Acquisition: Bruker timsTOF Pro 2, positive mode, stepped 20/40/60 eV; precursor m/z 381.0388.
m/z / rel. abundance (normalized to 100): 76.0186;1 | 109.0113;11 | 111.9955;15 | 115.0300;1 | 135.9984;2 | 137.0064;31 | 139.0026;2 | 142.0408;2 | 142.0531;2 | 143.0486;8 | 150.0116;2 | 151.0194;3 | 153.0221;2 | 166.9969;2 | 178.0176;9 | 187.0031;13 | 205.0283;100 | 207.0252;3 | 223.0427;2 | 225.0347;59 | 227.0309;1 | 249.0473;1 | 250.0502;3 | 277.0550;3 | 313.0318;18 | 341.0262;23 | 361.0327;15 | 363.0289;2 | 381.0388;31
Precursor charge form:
[M+H]+
State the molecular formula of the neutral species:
C16H11ClF2N4OS
What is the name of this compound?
N-[1-(3-chloropyridin-2-yl)-1H-pyrazol-3-yl]-2-[(difluoromethyl)sulfanyl]benzamide
SMILES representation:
O=C(Nc1ccn(-c2ncccc2Cl)n1)c1ccccc1SC(F)F
